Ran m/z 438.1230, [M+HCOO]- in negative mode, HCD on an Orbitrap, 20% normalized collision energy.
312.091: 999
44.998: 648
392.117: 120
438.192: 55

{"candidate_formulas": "C16H25Cl2F4NO (-0.3 ppm), C19H23NO6S (+0.5 ppm), C12H29ClN3O5PS (-1.5 ppm), C12H20F5N5O2S (-2.5 ppm), C11H21FN9O2PS (-3.2 ppm); 68 CHNOPSFCl formulas within 5 ppm", "formula": "C19H23NO6S", "precursor_ion": "C20H24NO8S-", "neutral_losses": "CH2O2 (formic acid from the adduct) to 392.117", "smiles": "COc1ccc(CC(=O)N2CCC(S(=O)(=O)Cc3ccco3)C2)cc1OC"}
